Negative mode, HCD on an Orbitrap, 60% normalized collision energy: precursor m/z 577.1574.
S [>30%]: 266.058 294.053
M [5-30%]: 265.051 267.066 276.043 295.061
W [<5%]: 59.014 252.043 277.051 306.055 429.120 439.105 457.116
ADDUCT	[M-H]-
NEUTRAL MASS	578.1636
PRECURSOR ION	C27H29O14-
FORMULA	C27H30O14
RDBE	13
SMILES	O=c1c(-c2ccc(OC3OC(CO)C(O)C(O)C3O)cc2)coc2c(C3OC(CO)C(O)C(O)C3O)c(O)ccc12
